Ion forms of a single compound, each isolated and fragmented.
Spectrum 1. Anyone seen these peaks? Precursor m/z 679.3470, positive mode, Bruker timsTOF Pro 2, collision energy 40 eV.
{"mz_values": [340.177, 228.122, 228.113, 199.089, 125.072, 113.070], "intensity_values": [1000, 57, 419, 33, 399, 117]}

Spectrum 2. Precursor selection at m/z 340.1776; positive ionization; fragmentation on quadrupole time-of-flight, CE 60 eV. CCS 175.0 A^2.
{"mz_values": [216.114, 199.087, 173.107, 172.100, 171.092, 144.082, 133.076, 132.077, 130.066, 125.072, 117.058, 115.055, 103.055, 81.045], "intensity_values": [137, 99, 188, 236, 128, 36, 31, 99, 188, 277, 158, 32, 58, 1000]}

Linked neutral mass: 339.1699 from 679.3470 as [2M+H]+; 339.1703 from 340.1776 as [M+H]+
Formula: C18H21N5O2
Fragments: from the [M+H]+ precursor, 173.107 C11H13N2+, 172.100 C11H12N2+, 125.072 C6H9N2O+, 117.058 C8H7N+, 81.045 C4H5N2+
Smiles: C(O)Cn1cc(CNC(=O)c2ccc(-n3nc(C)cc3C)cc2)cn1
